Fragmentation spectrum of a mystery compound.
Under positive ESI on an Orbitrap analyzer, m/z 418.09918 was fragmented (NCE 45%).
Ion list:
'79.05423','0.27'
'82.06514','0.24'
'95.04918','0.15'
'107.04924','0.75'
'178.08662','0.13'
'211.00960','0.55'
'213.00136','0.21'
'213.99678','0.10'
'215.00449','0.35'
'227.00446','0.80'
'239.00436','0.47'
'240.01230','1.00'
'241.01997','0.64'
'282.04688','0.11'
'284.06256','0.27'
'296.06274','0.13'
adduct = [M+H]+
fragments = 284.06256 C12H15ClN3OS+; 241.01997 C10H10ClN2OS+; 239.00436 C10H8ClN2OS+; 227.00446 C9H8ClN2OS+; 215.00449 C8H8ClN2OS+; 211.00960 C9H8ClN2S+; 107.04924 C7H7O+; 79.05423 C6H7+
formula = C20H20ClN3O3S
groups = amide; methoxy; aniline nitrogen; benzene ring; piperazine; thiazole; aryl chloride
smiles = COc1ccc(Cl)c2sc(N3CCN(C(=O)COc4ccccc4)CC3)nc12
